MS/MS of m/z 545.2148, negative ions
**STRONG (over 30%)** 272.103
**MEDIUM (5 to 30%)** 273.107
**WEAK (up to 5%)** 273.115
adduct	[2M-H]-
neutral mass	273.1113
formula	C14H15N3O3
fragments	272.103 C14H14N3O3-
instrument	Bruker timsTOF Pro 2
collision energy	20 eV
ccs	219.1
